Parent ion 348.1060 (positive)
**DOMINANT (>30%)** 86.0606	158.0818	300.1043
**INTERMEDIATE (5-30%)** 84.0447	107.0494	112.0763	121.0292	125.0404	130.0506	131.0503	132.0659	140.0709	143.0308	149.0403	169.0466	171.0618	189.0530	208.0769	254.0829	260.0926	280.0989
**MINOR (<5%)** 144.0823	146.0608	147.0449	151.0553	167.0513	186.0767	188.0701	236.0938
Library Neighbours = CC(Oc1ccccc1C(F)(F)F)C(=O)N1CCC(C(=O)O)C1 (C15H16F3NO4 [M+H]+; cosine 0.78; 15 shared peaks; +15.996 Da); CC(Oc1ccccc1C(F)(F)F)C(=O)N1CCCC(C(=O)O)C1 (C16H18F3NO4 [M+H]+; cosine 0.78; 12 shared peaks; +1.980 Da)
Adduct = [M+H]+
Candidate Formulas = C9H20F2N5O3PS (-1.5 ppm), C15H16F3NO5 (+1.9 ppm), C16H12F3N5O (-1.9 ppm), C16H17F4NOS (+5.8 ppm); 85 CHNOPSFCl formulas within 10 ppm
Formula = C15H16F3NO5
Fragments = 300.1043 C14H16F2NO4+, 158.0818 C7H12NO3+, 143.0308 C7H5F2O+, 140.0709 C7H10NO2+, 86.0606 C4H8NO+
Smiles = CC(Oc1ccccc1C(F)(F)F)C(=O)N1CCOC(C(=O)O)C1
Instrument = Bruker timsTOF Pro 2
Collision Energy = 40 eV
Ccs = 168.8
